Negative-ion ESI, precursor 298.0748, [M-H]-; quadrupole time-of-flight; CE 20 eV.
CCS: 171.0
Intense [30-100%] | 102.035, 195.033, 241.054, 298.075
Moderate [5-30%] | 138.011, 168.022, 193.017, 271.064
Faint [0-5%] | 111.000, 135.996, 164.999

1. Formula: C16H14ClN3O
2. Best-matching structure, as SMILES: CNC(=O)c1cc(Cl)ccc1NCc1ccccc1C#N
